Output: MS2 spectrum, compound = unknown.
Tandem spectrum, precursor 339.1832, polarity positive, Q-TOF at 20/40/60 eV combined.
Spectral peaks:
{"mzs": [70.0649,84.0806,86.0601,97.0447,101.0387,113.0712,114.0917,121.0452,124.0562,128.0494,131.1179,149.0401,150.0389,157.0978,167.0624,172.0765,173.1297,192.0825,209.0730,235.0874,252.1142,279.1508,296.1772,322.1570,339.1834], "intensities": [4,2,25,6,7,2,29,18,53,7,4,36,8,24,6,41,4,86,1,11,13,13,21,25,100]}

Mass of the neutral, [M+H]+ basis: 339.1832 - 1.0073 = 338.1759 Da
Within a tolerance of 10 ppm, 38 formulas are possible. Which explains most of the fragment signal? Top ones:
C16H23FN4O3 +1.5 ppm, 92%
C10H24FN8O2P +4.5 ppm, 76%
C9H20F2N10O2 +6.1 ppm, 67%
C12H19FN10O +9.4 ppm, 78%
Alternative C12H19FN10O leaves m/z 157.0978 unexplained; C16H23FN4O3 annotates it as C7H13N2O2+.
Fragment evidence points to C16H23FN4O3; deviation +1.5 ppm, 7 rings plus double bonds.
Given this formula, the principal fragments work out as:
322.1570 C16H21FN3O3+, loss of ammonia (H3N)
296.1772 C15H23FN3O2+, loss of isocyanic acid (CHNO)
192.0825 C11H11FNO+, loss of C5H13N3O2
157.0978 C7H13N2O2+, loss of C9H11FN2O
149.0401 C9H6FO+, loss of C7H18N4O2
124.0562 C7H7FN+, loss of C9H17N3O3
121.0452 C8H6F+, loss of C8H18N4O3
114.0917 C6H12NO+, loss of C10H12FN3O2
86.0601 C4H8NO+, loss of C12H16FN3O2
Rough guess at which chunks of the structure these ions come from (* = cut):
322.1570 *C(=O)NC(CC(=O)NCCN1CCOCC1)c1ccccc1F
296.1772 *NC(CC(=O)NCCN1CCOCC1)c1ccccc1F
192.0825 *CCNC(=O)CC(*)c1ccccc1F
157.0978 *C(=O)NCCN1CCOCC1
Best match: NC(=O)NC(CC(=O)NCCN1CCOCC1)c1ccccc1F [C16H23FN4O3]
Heads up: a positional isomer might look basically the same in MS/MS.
